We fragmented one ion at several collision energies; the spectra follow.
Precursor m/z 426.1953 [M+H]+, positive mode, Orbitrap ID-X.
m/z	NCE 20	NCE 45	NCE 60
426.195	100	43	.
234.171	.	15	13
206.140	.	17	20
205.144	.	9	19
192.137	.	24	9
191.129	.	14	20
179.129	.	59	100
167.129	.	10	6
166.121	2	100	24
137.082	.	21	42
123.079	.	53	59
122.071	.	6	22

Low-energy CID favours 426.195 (C22H28N5O2S+), whereas high-energy CID favours 179.129 (C9H15N4+).
Major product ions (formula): 234.171 C12H20N5+; 206.140 C10H16N5+; 205.144 C11H17N4+; 192.137 C10H16N4+; 191.129 C10H15N4+; 179.129 C9H15N4+; 167.129 C8H15N4+; 166.121 C8H14N4+. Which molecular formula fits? C22H27N5O2S. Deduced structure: CCN(CC)c1ccc(N2CCN(S(=O)(=O)c3ccc4ccccc4c3)CC2)nn1.
